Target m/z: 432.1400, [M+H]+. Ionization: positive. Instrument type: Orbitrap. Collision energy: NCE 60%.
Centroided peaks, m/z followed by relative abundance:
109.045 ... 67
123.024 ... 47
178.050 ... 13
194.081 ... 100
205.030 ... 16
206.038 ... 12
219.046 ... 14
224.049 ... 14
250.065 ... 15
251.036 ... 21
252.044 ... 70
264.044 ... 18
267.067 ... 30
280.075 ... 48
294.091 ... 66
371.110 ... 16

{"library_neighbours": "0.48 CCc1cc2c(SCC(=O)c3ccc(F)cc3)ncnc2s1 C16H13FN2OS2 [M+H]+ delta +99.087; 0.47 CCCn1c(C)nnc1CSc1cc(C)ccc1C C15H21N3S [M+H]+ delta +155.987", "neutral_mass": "431.1315", "formula": "C21H22FN3O4S", "groups": "ketone; methoxy; thioether; benzene ring; aryl fluoride", "smiles": "CCn1c(SCC(=O)c2ccc(F)cc2)nnc1-c1cc(OC)c(OC)c(OC)c1"}
